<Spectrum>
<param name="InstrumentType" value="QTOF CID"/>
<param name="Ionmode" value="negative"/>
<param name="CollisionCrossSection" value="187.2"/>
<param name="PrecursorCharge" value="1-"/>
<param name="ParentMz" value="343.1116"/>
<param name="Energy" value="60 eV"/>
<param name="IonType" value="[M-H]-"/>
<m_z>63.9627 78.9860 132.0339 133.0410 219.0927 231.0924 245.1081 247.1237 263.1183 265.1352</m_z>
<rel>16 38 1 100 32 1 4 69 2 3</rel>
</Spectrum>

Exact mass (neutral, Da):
344.1195
Identify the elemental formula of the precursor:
C18H19N2O3S-
Neutral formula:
C18H20N2O3S
Connectivity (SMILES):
CS(=O)(=O)Nc1ccccc1NC(=O)c1ccc2c(c1)CCCC2
Common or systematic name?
N-(2-methanesulfonamidophenyl)-5,6,7,8-tetrahydronaphthalene-2-carboxamide
